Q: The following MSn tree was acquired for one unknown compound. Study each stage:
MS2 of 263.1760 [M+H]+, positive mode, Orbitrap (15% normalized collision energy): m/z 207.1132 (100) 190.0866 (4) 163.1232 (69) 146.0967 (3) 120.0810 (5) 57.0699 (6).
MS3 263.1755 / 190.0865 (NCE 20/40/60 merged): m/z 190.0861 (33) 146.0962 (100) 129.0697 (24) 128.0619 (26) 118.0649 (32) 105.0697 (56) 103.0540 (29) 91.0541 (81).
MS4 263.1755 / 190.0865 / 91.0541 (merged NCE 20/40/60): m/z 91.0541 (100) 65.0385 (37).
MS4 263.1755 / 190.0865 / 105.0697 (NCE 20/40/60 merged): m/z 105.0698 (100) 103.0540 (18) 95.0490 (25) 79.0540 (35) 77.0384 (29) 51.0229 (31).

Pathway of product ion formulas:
C15H23N2O2+, minus C4H11N gives C11H12NO2+, minus C4H5NO2 gives C7H7+
C15H23N2O2+, minus C4H11N gives C11H12NO2+, minus C3H3NO2 gives C8H9+
1. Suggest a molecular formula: C15H22N2O2
2. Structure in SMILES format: C1CN(C(=O)OC(C)(C)C)CC(c2ccccc2)N1
